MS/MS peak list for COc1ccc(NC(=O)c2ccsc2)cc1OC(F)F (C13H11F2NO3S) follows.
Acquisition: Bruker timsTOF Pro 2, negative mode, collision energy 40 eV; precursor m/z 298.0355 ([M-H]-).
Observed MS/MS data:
132.009,480 | 150.020,719 | 152.016,220 C7H3FNO2- | 160.005,169 | 176.018,130 | 180.010,672 C8H3FNO3- | 188.016,59 | 190.010,232 | 200.017,493 C8H4F2NO3- | 204.012,183 C10H6NO2S- | 232.008,1000 C11H6NO3S- | 233.015,542 C11H7NO3S- | 240.006,112 | 241.991,54 C12H4NO3S- | 282.004,93 C12H6F2NO3S- | 283.014,451 C12H7F2NO3S-
Ion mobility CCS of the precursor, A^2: 164.7
